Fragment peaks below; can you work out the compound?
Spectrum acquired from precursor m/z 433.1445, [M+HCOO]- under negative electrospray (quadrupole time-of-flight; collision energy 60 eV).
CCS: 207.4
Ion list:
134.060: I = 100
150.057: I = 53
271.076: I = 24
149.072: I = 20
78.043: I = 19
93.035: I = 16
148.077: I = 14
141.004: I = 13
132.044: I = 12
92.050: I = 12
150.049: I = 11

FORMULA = C20H24N2O4S
NAME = 4-[(2,3-dihydro-1H-inden-1-yl)(3-hydroxypropyl)sulfamoyl]-N-methylbenzamide
SMILES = CNC(=O)c1ccc(S(=O)(=O)N(CCCO)C2CCc3ccccc32)cc1
